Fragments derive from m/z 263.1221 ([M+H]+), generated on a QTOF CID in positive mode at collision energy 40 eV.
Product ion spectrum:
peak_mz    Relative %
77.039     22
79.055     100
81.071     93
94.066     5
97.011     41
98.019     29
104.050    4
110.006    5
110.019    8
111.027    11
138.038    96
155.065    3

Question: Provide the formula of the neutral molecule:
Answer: C14H18N2OS
Question: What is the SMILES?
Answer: O=C(NCc1nc(C2CC2)cs1)C1CC1C1CC1
Question: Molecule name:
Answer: N-[(4-cyclopropyl-1,3-thiazol-2-yl)methyl]-[1,1'-bi(cyclopropane)]-2-carboxamide
